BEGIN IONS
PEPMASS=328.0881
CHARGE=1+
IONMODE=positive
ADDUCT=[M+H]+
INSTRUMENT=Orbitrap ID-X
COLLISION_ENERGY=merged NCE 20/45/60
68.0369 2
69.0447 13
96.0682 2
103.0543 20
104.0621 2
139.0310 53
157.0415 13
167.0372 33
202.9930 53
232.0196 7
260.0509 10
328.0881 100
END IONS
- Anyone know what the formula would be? C14H18ClN3O2S
- SMILES: c1(C)cc(S(=O)(=O)NCCCn2ccnc2)c(C)cc1Cl
